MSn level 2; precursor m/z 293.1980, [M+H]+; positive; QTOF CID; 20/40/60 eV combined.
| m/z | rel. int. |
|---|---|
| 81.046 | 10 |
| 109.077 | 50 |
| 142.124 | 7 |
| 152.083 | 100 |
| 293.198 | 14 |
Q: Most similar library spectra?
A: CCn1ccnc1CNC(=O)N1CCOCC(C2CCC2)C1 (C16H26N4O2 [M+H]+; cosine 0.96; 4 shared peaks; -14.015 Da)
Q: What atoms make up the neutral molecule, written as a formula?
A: C15H24N4O2
Q: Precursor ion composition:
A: C15H25N4O2+
Q: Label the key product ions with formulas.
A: 152.083 C7H10N3O+; 142.124 C8H16NO+; 109.077 C6H9N2+; 81.046 C4H5N2+
Q: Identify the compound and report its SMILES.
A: CCn1ccnc1CNC(=O)N1CC(C)(C)C2COCC21
